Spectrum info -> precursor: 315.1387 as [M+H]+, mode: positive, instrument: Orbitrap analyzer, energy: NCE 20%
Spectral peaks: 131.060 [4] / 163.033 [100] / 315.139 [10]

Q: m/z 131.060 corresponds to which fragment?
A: C8H7N2+
Q: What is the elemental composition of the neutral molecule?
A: C15H18N6S
Q: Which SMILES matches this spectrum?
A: c1ccc2[nH]c(CSc3nnnn3C3CCCCC3)nc2c1
